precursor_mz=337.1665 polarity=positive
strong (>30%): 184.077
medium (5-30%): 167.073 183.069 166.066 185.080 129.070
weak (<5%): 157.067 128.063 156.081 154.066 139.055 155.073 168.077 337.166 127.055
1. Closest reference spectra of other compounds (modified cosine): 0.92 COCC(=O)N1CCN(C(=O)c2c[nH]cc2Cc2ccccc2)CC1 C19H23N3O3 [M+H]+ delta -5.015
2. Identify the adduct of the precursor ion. [M+H]+
3. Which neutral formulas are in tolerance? C11H22ClFN8O (+0.9 ppm), C19H20N4O2 (+1.8 ppm), C16H24ClF3N2 (+3.6 ppm), C10H23F3N4O5 (-8.4 ppm); 44 CHNOPSFCl formulas within 10 ppm
4. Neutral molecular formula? C19H20N4O2
5. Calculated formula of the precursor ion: C19H21N4O2+
6. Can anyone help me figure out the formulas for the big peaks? 184.077 C12H10NO+; 183.069 C10H7N4+; 167.073 C12H9N+; 166.066 C12H8N+; 156.081 C11H10N+
7. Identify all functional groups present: amide; benzene ring; pyrrolidine
8. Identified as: 5-[1-(4-benzyl-1H-pyrrole-3-carbonyl)pyrrolidin-3-yl]-3-methyl-1,2,4-oxadiazole
9. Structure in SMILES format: Cc1noc(C2CCN(C(=O)c3c[nH]cc3Cc3ccccc3)C2)n1
10. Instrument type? Bruker timsTOF Pro 2
11. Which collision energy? 20/40/60 eV combined
12. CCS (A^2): 180.8
